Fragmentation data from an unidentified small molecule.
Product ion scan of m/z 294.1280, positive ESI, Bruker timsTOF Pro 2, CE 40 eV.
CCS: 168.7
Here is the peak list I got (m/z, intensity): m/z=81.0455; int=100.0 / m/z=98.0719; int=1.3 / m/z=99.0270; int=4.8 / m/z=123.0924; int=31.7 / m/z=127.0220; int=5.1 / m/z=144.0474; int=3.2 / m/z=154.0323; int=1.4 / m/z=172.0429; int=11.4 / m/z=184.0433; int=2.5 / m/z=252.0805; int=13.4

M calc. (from [M+H]+): 294.1280 - 1.0073 = 293.1207 Da
10 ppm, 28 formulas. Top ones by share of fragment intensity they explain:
C12H13F2N7 +2.3 ppm, 100%
C12H24NO3PS -2.5 ppm, 100%
C14H19N3O2S +3.2 ppm, 100%
C9H20ClN7S +6.1 ppm, 100%
C11H17F2N3O4 +6.9 ppm, 99%
The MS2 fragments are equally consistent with C14H19N3O2S and with C12H13F2N7; C14H19N3O2S is the formula (+3.2 ppm, RDBE 7).
Can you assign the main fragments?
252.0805 C11H14N3O2S+, loss of propene (C3H6)
172.0429 C7H10NO2S+, loss of C7H10N2
127.0220 C6H7OS+, loss of C8H13N3O
123.0924 C7H11N2+, loss of C7H9NO2S
81.0455 C4H5N2+, loss of C10H15NO2S
Solution: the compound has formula C14H19N3O2S and SMILES CC(C)n1ccc(CN2C(=O)CC3(CCSC3)C2=O)n1.
